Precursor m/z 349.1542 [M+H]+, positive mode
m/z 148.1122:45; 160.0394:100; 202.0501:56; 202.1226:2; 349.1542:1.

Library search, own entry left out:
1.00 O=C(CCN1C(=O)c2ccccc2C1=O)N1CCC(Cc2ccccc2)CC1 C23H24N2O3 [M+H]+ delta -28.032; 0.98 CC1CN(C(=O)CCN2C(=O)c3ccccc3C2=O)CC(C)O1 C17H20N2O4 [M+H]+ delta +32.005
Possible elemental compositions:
C13H21F5N2O3 (-0.9 ppm), C21H20N2O3 (-1.3 ppm), C12H26ClFN2O6 (+1.7 ppm), C14H26ClN4O2P (-3.6 ppm); 33 CHNOPSFCl formulas within 5 ppm
State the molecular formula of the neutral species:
C21H20N2O3
Proposed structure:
CC1CN(C(=O)CCN2C(=O)c3ccccc3C2=O)Cc2ccccc21
Instrument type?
Orbitrap ID-X
CE:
NCE 30%
